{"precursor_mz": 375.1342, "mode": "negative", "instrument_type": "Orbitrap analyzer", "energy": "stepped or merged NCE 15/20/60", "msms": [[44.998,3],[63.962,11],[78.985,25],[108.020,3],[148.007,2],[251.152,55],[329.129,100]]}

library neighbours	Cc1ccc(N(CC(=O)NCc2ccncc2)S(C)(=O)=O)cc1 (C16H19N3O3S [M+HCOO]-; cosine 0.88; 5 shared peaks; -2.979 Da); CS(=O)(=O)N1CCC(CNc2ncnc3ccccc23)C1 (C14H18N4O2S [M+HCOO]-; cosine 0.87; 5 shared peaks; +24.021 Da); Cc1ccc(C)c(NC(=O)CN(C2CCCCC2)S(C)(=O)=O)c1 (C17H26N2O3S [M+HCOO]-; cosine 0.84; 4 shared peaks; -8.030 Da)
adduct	[M+HCOO]-
formula	C13H22N4O4S
fragments	329.129 C13H21N4O4S-, 251.152 C12H19N4O2-, 78.985 CH3O2S-
groups	amide, sulfonamide, pyrazole
smiles	CN(CC(=O)Nc1cnn(CC2CCOCC2)c1)S(C)(=O)=O
